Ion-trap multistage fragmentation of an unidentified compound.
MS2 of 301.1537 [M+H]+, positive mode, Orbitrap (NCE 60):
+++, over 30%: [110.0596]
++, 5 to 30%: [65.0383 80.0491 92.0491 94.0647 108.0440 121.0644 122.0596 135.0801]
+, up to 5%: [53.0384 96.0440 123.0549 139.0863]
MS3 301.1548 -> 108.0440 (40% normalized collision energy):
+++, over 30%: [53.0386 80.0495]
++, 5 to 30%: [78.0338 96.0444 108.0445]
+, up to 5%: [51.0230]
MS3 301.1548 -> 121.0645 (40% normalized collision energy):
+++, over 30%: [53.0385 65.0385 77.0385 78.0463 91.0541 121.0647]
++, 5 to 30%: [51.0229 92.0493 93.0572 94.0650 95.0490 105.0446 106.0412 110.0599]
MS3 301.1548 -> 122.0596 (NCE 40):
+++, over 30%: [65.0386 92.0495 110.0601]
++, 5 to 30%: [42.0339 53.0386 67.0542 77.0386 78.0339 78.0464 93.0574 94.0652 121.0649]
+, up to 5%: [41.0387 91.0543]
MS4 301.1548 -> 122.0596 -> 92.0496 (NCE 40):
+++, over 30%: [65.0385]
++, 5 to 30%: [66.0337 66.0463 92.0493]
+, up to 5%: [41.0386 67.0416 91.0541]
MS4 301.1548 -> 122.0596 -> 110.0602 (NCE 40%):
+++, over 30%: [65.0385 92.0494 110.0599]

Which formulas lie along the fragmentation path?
C17H21N2O3+ -(C11H15NO2)-> C6H6NO+
C17H21N2O3+ -(C9H12N2O2)-> C8H9O+
C17H21N2O3+ -(C10H13NO2)-> C7H8NO+ -(CH2O)-> C6H6N+
C17H21N2O3+ -(C10H13NO2)-> C7H8NO+ -(C)-> C6H8NO+
1. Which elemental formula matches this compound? C17H20N2O3
2. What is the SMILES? COc1ccc(CCC(=O)NCc2cccnc2OC)cc1
3. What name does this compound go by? 3-(4-methoxyphenyl)-N-[(2-methoxypyridin-3-yl)methyl]propanamide
